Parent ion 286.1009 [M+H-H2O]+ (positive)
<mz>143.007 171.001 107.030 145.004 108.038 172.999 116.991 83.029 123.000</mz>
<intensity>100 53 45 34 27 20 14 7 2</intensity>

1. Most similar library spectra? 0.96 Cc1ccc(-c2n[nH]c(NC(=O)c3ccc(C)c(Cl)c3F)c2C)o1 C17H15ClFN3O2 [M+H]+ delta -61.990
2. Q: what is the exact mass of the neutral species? 303.1037
3. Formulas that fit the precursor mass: C14H19ClFNO3 (+1.4 ppm), C13H19FNO4P (+2.0 ppm), C20H14FNO (-5.8 ppm), C13H16F3N3S (+8.2 ppm); 45 CHNOPSFCl formulas within 10 ppm
4. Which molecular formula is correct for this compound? C14H19ClFNO3
5. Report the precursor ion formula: C14H18ClFNO2+
6. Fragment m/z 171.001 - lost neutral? C6H13NO
7. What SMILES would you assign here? Cc1cc(C(=O)N(C)CC(C)(CO)CO)c(Cl)cc1F
8. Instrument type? Bruker timsTOF Pro 2
9. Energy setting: 60 eV
10. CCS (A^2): 159.1
